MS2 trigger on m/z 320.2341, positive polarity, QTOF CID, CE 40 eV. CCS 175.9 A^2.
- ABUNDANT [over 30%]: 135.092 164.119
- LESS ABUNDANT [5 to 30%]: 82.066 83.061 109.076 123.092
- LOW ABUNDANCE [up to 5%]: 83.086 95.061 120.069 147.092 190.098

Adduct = [M+H]+
Formula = C18H29N3O2
Name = 3-cyclopropyl-1-[4-methoxy-4-(1-methyl-1H-imidazol-2-yl)piperidin-1-yl]-3-methylbutan-1-one
Smiles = COC1(c2nccn2C)CCN(C(=O)CC(C)(C)C2CC2)CC1
